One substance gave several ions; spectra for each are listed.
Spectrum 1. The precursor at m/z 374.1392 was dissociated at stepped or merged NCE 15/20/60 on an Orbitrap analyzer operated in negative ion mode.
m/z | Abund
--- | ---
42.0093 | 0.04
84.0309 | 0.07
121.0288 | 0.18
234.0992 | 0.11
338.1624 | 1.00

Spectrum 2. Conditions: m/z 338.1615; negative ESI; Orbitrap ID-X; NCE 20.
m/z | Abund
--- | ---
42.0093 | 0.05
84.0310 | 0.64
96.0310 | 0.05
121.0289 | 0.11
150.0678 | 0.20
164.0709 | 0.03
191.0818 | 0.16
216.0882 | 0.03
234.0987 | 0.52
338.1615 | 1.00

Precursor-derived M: 339.1698 from 374.1392 as [M+Cl]-, 339.1688 from 338.1615 as [M-H]-.
Provide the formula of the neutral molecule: C18H21N5O2. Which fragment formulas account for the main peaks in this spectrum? from the [M+Cl]- precursor, 338.1624 C18H20N5O2-, 234.0992 C10H12N5O2-, 84.0309 CH2N5-. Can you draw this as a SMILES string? CCOc1cccc(CNc2nn[nH]n2)c1OCc1ccc(C)cc1. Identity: N-{3-ethoxy-2-[(4-methylbenzyl)oxy]benzyl}-2H-tetrazol-5-amine.
